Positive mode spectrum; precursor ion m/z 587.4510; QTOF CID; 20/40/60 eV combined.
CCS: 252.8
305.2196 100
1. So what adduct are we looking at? [2M+Na]+
2. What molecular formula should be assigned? C16H30N2O2
